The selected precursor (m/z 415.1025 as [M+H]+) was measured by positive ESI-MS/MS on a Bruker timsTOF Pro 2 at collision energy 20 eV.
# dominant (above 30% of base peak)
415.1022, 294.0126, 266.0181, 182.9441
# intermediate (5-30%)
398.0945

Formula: C21H23BrN2O2
Name: 1-(4-bromobenzoyl)-N-(4-ethylphenyl)piperidine-4-carboxamide
Smiles: CCc1ccc(NC(=O)C2CCN(C(=O)c3ccc(Br)cc3)CC2)cc1
